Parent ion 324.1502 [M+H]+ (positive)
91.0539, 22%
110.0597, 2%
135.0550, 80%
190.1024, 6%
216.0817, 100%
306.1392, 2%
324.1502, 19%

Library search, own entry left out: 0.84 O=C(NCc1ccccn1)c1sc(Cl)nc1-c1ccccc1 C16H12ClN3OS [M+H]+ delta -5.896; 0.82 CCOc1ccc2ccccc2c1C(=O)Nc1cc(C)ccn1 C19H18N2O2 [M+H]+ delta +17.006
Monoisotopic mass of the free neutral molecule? 323.1434
Provide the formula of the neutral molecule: C19H18FN3O
Functional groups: amide, benzene ring, pyridine, aryl fluoride
Molecular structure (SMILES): CCn1cc(-c2ccc(F)cc2)cc1C(=O)NCc1ccccn1
Name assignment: 1-ETHYL-4-(4-FLUOROPHENYL)-N-[(PYRIDIN-2-YL)METHYL]-1H-PYRROLE-2-CARBOXAMIDE
Which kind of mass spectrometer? Orbitrap ID-X
Which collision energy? 20% (normalized)
